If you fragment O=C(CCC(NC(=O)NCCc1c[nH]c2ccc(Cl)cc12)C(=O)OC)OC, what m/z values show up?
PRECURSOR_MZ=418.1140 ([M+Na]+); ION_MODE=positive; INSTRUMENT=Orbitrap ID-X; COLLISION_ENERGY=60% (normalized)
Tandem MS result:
> 30 % at m/z 86.0960 / 58.0648 [C3H8N+].
5–30 % at m/z 130.0646 [C9H8N+] / 100.0753 [C5H10NO+] / 72.0440 [C3H6NO+] / 44.0492 [C2H6N+].
